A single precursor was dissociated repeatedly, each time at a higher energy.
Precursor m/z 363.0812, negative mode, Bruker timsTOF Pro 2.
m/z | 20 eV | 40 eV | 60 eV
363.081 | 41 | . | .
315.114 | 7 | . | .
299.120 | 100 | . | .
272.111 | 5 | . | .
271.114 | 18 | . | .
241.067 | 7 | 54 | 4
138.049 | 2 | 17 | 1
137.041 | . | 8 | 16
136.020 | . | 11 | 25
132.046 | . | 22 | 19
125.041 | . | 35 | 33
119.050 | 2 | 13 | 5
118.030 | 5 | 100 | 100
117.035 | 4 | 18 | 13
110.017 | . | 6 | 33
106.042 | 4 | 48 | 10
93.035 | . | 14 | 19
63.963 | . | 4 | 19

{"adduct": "[M-H]-", "fragments": "138.049 C8H7FO-, 137.041 C8H6FO-, 132.046 C8H6NO-, 125.041 C7H6FO-, 119.050 C8H7O-, 118.030 C7H4NO-, 117.035 C8H5O-, 110.017 C6H3FO-", "formula": "C17H17FN2O4S", "smiles": "COc1ccc(C(C)NS(=O)(=O)Cc2noc3ccccc23)cc1F"}
